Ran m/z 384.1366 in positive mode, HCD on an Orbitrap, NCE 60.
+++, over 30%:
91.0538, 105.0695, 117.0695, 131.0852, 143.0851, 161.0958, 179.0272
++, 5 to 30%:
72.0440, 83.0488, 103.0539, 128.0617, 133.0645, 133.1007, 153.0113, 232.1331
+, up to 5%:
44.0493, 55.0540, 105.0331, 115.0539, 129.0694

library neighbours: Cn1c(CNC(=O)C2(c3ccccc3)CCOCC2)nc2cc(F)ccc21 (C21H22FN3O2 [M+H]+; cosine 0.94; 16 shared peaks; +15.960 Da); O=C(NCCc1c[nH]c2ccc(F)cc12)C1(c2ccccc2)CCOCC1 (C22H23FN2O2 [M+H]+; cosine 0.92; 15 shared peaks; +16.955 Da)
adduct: [M+H]+
formula: C20H21N3O3S
fragments: 161.0958 C11H13O+, 131.0852 C10H11+, 91.0538 C7H7+
smiles: O=C(NCCn1cnc2ccsc2c1=O)C1(c2ccccc2)CCOCC1
